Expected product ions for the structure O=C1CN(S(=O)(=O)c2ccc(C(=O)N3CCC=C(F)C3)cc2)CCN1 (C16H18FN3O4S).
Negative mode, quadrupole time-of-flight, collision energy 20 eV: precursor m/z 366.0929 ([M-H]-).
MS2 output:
204.0832 3
220.0781 18
240.0510 3
268.0451 100
338.0988 6
346.0875 7
366.0929 30
Ion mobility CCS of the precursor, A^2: 173.8
